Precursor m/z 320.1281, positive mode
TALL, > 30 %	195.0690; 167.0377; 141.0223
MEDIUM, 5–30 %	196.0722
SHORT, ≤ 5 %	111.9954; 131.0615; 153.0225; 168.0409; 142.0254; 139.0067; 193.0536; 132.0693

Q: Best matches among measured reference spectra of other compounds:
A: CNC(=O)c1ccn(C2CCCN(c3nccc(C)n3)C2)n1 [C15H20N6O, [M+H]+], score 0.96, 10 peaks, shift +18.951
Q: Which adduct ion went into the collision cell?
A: [M+H]+
Q: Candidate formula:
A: C15H18ClN5O
Q: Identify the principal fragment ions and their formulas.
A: 195.0690 C10H12ClN2+, 167.0377 C8H8ClN2+, 153.0225 C7H6ClN2+, 141.0223 C6H6ClN2+, 111.9954 C5H3ClN+
Q: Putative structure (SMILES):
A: C1C(n2ccc(C(=O)NC)n2)CCCN1c1ccc(Cl)cn1
Q: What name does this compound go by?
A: 1-[1-(5-chloropyridin-2-yl)piperidin-3-yl]-N-methyl-1H-pyrazole-3-carboxamide
Q: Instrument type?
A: Bruker timsTOF Pro 2
Q: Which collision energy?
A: 40 eV
Q: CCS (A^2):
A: 169.5
